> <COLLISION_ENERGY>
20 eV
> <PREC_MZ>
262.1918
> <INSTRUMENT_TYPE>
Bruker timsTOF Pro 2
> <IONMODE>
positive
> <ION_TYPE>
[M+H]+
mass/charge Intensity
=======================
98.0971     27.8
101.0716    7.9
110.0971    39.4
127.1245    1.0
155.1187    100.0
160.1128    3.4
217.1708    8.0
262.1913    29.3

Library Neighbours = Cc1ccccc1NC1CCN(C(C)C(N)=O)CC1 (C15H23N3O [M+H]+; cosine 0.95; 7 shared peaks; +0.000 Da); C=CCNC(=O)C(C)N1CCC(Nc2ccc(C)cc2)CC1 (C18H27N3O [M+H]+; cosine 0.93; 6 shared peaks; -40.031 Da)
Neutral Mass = 261.1841
Candidate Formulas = C15H23N3O (+1.6 ppm), C13H28NO2P (-4.8 ppm), C14H28ClNO (-5.4 ppm), C8H20FN9 (+7.5 ppm); 5 CHNOPSFCl formulas within 10 ppm
Formula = C15H23N3O
Precursor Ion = C15H24N3O+
Fragments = 217.1708 C14H21N2+; 155.1187 C8H15N2O+; 110.0971 C7H12N+; 101.0716 C4H9N2O+; 98.0971 C6H12N+
Groups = amide; tertiary amine; aniline nitrogen; benzene ring; piperidine
Smiles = Cc1ccc(NC2CCN(C(C)C(N)=O)CC2)cc1
Name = 2-{4-[(4-methylphenyl)amino]piperidin-1-yl}propanamide
